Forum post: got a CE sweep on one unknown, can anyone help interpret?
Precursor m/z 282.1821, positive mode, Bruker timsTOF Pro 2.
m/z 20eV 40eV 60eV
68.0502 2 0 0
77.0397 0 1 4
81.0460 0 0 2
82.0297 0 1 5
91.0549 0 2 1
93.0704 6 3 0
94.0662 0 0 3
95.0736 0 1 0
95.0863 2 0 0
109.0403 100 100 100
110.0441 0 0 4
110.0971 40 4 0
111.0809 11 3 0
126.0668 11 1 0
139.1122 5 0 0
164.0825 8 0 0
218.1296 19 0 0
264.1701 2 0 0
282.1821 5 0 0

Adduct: [M+H]+
Fragments: 218.1296 C12H16N3O+; 126.0668 C5H8N3O+; 111.0809 C7H11O+; 110.0971 C7H12N+; 109.0403 C5H5N2O+
Formula: C14H23N3O3
Smiles: CCOC1CC(O)(CNC(=O)c2cnn(C)c2)C1(C)C
